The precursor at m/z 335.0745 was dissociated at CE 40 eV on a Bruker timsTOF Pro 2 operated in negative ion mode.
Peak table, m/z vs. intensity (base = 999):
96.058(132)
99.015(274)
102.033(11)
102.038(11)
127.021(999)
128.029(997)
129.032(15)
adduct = [M-H]-
fragments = 128.029 C4H6N3S-; 99.015 C4H5NS-; 96.058 C4H6N3-
formula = C15H17ClN4OS
smiles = CCc1nnc(SC2CCCN(c3ccccc3Cl)C2=O)[nH]1
